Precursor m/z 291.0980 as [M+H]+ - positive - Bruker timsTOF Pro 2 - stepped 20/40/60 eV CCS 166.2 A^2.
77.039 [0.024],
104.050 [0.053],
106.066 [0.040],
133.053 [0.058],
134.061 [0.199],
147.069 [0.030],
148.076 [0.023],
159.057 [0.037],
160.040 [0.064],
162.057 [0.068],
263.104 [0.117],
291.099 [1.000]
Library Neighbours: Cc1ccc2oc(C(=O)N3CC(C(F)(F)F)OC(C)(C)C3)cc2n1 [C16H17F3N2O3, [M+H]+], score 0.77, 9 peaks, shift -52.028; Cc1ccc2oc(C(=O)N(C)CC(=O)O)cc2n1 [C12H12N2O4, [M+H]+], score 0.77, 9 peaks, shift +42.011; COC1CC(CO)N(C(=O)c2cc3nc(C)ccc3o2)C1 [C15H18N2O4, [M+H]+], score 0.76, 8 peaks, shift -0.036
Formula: C14H14N2O5
Fragments: 263.104 C13H15N2O4+; 162.057 C9H8NO2+; 160.040 C9H6NO2+; 134.061 C8H8NO+; 133.053 C8H7NO+
Neutral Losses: CO (carbon monoxide) to 263.104
Smiles: Cc1ccc2oc(C(=O)N3CCOC(C(=O)O)C3)cc2n1
